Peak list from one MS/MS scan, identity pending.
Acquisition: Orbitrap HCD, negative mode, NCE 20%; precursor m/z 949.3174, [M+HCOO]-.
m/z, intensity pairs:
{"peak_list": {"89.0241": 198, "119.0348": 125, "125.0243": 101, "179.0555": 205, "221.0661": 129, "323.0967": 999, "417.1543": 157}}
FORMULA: C40H56O23
RDBE: 13
CLASS: Lignans, neolignans and related compounds / Lignan glycosides
GROUPS: alcohol, methoxy, glycoside, benzene ring
SMILES: COc1cc(C2OCC3C(c4cc(OC)c(OC5OC(COC6OC(CO)C(O)C(O)C6O)C(O)C(O)C5O)c(OC)c4)OCC23)cc(OC)c1OC1OC(CO)C(O)C(O)C1O
